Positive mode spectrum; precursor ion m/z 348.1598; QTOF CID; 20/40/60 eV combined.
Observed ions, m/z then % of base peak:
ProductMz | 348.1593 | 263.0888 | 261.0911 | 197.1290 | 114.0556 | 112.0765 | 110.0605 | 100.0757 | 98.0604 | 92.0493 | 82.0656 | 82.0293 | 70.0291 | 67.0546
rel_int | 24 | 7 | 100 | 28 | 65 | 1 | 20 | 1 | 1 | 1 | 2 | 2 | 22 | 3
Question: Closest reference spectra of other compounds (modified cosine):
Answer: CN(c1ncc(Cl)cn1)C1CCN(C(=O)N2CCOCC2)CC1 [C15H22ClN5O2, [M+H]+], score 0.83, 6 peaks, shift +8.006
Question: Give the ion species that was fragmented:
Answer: [M+H]+
Question: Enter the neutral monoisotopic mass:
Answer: 347.1515
Question: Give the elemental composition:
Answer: C14H25N3O5S
Question: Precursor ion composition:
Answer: C14H26N3O5S+
Question: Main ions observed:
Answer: 261.0911 C10H17N2O4S+; 197.1290 C10H17N2O2+; 114.0556 C5H8NO2+; 110.0605 C6H8NO+; 70.0291 C3H4NO+
Question: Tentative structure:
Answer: O=C(N1CCOCC1)N1CCCC(S(=O)(=O)N2CCOCC2)C1
Question: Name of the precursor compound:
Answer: 4-[3-(morpholine-4-sulfonyl)piperidine-1-carbonyl]morpholine
